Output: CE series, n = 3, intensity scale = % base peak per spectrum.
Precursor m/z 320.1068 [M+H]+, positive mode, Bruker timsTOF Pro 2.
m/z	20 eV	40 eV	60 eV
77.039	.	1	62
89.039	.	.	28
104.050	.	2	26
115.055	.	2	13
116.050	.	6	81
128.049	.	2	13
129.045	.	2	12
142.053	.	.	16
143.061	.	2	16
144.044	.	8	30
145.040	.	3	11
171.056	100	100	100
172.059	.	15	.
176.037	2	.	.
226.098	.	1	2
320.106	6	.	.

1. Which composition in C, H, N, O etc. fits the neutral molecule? C15H17N3O3S
2. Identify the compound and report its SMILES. CN(C(=O)c1cnn(-c2ccccc2)c1)C1CCS(=O)(=O)C1
